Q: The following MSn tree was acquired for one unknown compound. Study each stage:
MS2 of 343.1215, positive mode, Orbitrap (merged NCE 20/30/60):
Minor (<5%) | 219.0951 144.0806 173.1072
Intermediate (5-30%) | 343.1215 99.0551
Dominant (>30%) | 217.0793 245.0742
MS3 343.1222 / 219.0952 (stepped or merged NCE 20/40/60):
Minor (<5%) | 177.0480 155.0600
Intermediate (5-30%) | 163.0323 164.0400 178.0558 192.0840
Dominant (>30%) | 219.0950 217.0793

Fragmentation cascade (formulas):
C17H19N4O2S+, minus C5H4N2O2 gives C12H15N2S+
1. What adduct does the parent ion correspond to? [M+H]+
2. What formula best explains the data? C17H18N4O2S
3. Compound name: 2-[(3-cyano-6,7,8,9-tetrahydro-5H-cyclohepta[b]pyridin-2-yl)sulfanyl]-N-(5-methyl-1,2-oxazol-3-yl)acetamide
4. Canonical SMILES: Cc1cc(NC(=O)CSc2nc3c(cc2C#N)CCCCC3)no1
